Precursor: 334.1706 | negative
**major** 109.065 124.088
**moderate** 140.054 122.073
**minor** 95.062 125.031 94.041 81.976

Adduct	[M-H]-
Neutral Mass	335.1780
Candidate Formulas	C16H25N5OS (-0.3 ppm), C17H31Cl2NO (-1.2 ppm), C11H25F4N5S (+3.6 ppm); 13 CHNOPSFCl formulas within 5 ppm
Formula	C16H25N5OS
Precursor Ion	C16H24N5OS-
Fragments	140.054 C7H10NS-; 124.088 C6H10N3-; 109.065 C5H7N3-
Groups	urea, pyrazole, thiazole
Smiles	CCc1cc(NC(=O)NC(C)c2nc(C(C)(C)C)cs2)n(C)n1
Instrument	Orbitrap ID-X
Collision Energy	NCE 60
